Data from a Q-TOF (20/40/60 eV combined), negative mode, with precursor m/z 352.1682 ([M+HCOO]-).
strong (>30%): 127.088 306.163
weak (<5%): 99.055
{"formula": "C16H22FN3O2", "precursor_ion": "C17H23FN3O4-", "fragments": "306.163 C16H21FN3O2-; 127.088 C6H11N2O-", "smiles": "CNC(=O)C1CCCN1C(=O)NCCCc1cccc(F)c1"}
